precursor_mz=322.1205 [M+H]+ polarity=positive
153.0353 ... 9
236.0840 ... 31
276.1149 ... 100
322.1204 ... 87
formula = C15H16FN3O4
groups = carboxylic acid; amide; methoxy; benzene ring; pyrazole; aryl fluoride
smiles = COc1ccc(C(=O)Nc2cnn(C(C)(C)C(=O)O)c2)cc1F
instrument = Bruker timsTOF Pro 2
collision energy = 20 eV
ccs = 179.6
